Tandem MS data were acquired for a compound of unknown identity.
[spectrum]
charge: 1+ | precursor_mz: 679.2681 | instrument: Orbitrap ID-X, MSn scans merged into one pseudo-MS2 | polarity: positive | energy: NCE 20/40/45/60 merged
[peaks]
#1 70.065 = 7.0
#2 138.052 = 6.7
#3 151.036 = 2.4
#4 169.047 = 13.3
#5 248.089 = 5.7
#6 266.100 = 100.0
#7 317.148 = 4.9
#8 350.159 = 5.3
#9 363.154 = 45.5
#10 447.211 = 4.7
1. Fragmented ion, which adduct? [M+Na]+
2. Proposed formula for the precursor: C30H44N2NaO14+
3. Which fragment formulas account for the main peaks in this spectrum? 363.154 C16H24N2NaO6+; 266.100 C11H17NNaO5+; 169.047 C6H10NaO4+
4. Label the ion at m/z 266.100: C11H17NNaO5+
5. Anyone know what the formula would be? C30H44N2O14
6. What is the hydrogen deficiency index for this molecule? 10
7. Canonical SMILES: O=C(OCOC(=O)C1CCCN1C(=O)CCCCC(=O)N1CCCC1C(=O)OCOC(=O)OC1CCOCC1)OC1CCOCC1
8. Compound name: amyloid P-IN-1
